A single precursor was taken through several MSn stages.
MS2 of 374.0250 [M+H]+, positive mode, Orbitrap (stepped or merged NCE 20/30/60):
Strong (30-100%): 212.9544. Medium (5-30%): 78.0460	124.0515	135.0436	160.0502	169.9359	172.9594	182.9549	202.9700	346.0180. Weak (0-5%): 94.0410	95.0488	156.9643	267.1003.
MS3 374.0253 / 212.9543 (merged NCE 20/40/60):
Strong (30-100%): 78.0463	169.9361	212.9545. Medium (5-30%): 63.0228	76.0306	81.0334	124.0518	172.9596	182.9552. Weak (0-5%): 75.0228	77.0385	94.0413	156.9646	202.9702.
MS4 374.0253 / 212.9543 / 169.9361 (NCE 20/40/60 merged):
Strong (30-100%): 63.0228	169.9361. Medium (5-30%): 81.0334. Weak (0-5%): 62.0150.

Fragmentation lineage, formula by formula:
C15H13BrN5O2+, minus C7H7N5 gives C8H6BrO2+, minus C2H3O gives C6H3BrO+
Formula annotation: C15H12BrN5O2
What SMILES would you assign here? c1c(OC)ccc(Br)c1C(=O)Nc1cccc(-c2nn[nH]n2)c1
